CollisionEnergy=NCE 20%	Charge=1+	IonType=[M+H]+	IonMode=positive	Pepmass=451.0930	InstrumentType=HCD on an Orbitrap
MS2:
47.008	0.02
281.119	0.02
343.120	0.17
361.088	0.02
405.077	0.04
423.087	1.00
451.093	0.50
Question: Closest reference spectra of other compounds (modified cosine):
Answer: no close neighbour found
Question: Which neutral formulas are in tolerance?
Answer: C19H19F4O6P (+0.4 ppm), C27H18N2OS2 (-0.7 ppm), C17H16FN6O6P (+0.9 ppm), C18H15F5N2O6 (+1.5 ppm), C17H21Cl2FN4O5 (-3.5 ppm); 190 CHNOPSFCl formulas within 5 ppm
Question: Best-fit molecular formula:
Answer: C17H16FN6O6P
Question: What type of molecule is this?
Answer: Phenylpyridines
Question: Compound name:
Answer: Tedizolid phosphate
Question: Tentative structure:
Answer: Cn1nnc(-c2ccc(-c3ccc(N4CC(COP(=O)(O)O)OC4=O)cc3F)cn2)n1
